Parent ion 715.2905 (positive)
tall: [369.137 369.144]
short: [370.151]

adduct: [2M+Na]+
neutral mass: 346.1504
formula: C16H21F3N2O3
instrument: Bruker timsTOF Pro 2
collision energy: 40 eV
ccs: 259.8
